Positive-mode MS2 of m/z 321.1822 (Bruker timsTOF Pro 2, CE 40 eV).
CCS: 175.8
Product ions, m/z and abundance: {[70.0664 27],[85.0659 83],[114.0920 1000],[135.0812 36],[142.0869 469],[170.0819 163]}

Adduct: [M+H]+
Formula: C17H24N2O4
Smiles: COc1ccccc1CCNC(=O)CN1CCCCC(O)C1=O
